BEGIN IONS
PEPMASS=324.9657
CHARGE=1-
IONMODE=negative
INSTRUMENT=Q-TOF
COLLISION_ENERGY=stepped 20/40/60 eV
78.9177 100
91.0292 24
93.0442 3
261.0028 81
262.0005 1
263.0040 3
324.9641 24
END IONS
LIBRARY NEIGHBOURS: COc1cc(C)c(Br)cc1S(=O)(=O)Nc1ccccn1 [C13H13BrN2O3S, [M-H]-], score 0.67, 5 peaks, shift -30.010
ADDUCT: [M-H]-
FORMULA: C12H11BrN2O2S
DIAGNOSTIC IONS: 78.9177 = bromide
GROUPS: sulfonamide, benzene ring, pyridine, aryl bromide
SMILES: Cc1cccc(S(=O)(=O)Nc2ccccn2)c1Br
